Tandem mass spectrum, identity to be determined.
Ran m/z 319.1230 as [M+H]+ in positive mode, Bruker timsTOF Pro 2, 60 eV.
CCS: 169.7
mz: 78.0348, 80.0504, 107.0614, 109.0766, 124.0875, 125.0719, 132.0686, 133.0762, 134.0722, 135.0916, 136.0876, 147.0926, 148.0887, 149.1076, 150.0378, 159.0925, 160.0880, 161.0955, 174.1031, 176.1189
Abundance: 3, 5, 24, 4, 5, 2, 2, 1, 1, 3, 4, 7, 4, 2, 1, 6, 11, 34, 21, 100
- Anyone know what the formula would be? C15H18N4O2S
- SMILES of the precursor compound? Cc1cnc(N2CCCC2c2nc(C(=O)O)c(C)s2)nc1C
- Name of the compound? 2-[1-(4,5-dimethylpyrimidin-2-yl)pyrrolidin-2-yl]-5-methyl-1,3-thiazole-4-carboxylic acid
